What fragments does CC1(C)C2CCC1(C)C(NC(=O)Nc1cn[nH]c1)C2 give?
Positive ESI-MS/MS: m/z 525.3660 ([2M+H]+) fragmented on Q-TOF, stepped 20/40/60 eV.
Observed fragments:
S (>30%)	263.188 [C14H23N4O+]
M (5-30%)	81.070 [C6H9+], 127.062 [C4H7N4O+], 137.133 [C10H17+]
W (<5%)	110.036 [C4H4N3O+]
